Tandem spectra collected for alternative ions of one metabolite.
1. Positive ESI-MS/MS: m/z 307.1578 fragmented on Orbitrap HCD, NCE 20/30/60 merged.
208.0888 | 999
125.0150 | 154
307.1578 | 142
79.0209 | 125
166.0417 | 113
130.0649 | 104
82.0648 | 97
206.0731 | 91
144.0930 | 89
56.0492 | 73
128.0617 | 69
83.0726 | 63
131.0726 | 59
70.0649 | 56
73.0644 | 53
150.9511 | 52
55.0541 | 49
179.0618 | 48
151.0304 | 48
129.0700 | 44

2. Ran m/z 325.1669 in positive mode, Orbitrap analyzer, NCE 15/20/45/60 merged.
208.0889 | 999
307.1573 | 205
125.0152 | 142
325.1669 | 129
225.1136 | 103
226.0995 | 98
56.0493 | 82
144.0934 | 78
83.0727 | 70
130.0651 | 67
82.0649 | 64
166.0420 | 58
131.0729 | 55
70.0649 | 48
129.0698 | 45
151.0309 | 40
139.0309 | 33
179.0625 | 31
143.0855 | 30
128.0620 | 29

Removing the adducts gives 324.1611 from 307.1578 as [M+H-H2O]+; 324.1596 from 325.1669 as [M+H]+.
FORMULA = C17H25ClN2O2
FRAGMENTS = from the [M+H-H2O]+ precursor, 208.0888 C12H15ClN+, 206.0731 C12H13ClN+, 166.0417 C9H9ClN+, 125.0150 C7H6Cl+, 82.0648 C5H8N+
SMILES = CC(C)CNC(=O)N1CCC(C(O)c2ccc(Cl)cc2)CC1
